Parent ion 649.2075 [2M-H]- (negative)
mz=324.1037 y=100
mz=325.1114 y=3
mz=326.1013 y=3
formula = C16H20ClNO4
groups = carboxylic acid; amide; benzene ring; aryl chloride
smiles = Cc1cc(Cl)ccc1OCC(=O)NC1CCC(C(=O)O)CC1
name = 4-[2-(4-chloro-2-methylphenoxy)acetamido]cyclohexane-1-carboxylic acid
instrument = Bruker timsTOF Pro 2
collision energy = 40 eV
ccs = 254.5
